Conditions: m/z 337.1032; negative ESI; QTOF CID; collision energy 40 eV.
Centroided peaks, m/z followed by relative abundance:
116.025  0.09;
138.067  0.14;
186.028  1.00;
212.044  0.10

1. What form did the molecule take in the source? [M-H]-
2. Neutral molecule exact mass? 338.1103
3. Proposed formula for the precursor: C14H12F3N6O-
4. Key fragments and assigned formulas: 212.044 C9H5F3N3-, 186.028 C7H3F3N3-, 138.067 C6H8N3O-
5. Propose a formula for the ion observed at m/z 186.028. C7H3F3N3-
6. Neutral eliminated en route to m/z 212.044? C5H7N3O
7. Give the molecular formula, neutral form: C14H13F3N6O
8. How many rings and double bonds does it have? 10
9. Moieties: aniline nitrogen; nitrile; pyridine; piperidine; trifluoromethyl
10. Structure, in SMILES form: N#Cc1ccc(C(F)(F)F)nc1N1CCC(c2nc(=O)[nH][nH]2)CC1
